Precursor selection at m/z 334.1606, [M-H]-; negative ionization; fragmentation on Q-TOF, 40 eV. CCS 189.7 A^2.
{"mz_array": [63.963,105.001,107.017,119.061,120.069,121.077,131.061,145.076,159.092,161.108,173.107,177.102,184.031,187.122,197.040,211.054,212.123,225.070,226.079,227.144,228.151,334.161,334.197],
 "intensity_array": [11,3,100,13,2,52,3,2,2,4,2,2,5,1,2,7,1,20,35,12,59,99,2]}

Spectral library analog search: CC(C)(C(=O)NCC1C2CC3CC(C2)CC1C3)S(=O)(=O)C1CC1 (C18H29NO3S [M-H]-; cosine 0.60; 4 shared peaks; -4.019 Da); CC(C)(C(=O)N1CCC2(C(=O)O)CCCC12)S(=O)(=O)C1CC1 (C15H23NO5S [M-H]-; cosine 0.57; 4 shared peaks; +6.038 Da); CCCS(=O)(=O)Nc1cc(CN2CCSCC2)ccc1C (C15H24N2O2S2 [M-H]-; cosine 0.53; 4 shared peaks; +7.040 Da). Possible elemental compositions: C10H25N9S2 (+1.3 ppm), C15H30NO3PS (-1.6 ppm), C17H25N3O2S (+3.4 ppm), C11H25ClF3N5O (-6.3 ppm), C19H26ClNO2 (+8.0 ppm); 34 CHNOPSFCl formulas within 10 ppm. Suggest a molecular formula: C17H25N3O2S. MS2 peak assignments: 228.151 C14H18N3-, 226.079 C10H14N2O2S-, 225.070 C10H13N2O2S-, 211.054 C9H11N2O2S-, 121.077 C7H9N2-, 119.061 C7H7N2-, 107.017 C3H7O2S-, 63.963 O2S-. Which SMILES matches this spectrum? CCCS(=O)(=O)Nc1cccc(NC2CCCC(C#N)C2)c1C.
